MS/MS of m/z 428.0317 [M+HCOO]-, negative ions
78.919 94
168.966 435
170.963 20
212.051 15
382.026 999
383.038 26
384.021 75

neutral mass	383.0332
formula	C17H16BrF2NO2
fragments	382.026 C17H15BrF2NO2-; 168.966 C7H6Br-; 78.919 Br-
diagnostic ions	78.919 = bromide
groups	amide, benzene ring, aryl bromide
smiles	CC(NC(=O)Cc1ccc(Br)cc1)c1cccc(OC(F)F)c1
instrument	Bruker timsTOF Pro 2
collision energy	20 eV
ccs	187.2
